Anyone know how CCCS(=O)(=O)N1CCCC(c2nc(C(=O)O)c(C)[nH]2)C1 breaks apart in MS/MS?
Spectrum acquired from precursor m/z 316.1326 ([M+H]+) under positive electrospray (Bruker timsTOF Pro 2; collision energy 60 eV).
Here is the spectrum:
abundant (> 30 %): [83.0733 [C5H9N+],93.0452 [C5H5N2+],108.0686 [C6H8N2+],109.0764 [C6H9N2+],121.0764 [C7H9N2+],133.0763 [C8H9N2+],134.0818,135.0558 [C7H7N2O+],135.0909 [C8H11N2+],148.0877 [C8H10N3+],163.0871 [C9H11N2O+]]
less abundant (5–30 %): [80.0500 [C5H6N+],82.0656 [C5H8N+],94.0654,107.0608 [C6H7N2+],109.0401 [C5H5N2O+],119.0606 [C7H7N2+],132.0685 [C8H8N2+],162.1032 [C9H12N3+],163.1108]
